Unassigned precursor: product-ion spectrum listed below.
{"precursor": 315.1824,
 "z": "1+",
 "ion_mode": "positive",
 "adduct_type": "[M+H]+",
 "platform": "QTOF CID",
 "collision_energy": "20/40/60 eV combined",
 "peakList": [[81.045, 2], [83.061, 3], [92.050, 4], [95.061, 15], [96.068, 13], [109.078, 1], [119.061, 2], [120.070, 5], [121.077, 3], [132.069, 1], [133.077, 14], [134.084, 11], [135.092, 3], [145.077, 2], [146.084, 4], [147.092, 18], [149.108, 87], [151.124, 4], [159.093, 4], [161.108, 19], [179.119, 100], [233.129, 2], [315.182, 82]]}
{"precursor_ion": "C17H23N4O2+", "fragments": "179.119 C10H15N2O+; 161.108 C10H13N2+; 149.108 C9H13N2+; 147.092 C9H11N2+; 134.084 C8H10N2+; 133.077 C8H9N2+; 96.068 C5H8N2+; 95.061 C5H7N2+", "formula": "C17H22N4O2", "smiles": "Cc1cccc(C(=O)NC(c2nccn2C)C2CCOCC2)n1"}
